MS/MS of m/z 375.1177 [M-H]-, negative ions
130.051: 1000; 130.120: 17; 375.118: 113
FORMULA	C16H19F3N2O5
PRECURSOR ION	C16H18F3N2O5-
FRAGMENTS	130.051 C5H8NO3-
SMILES	COCC(NC(=O)N1CCOC(C(=O)O)C1)c1cccc(C(F)(F)F)c1
INSTRUMENT	Bruker timsTOF Pro 2
COLLISION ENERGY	20 eV
CCS	183.9
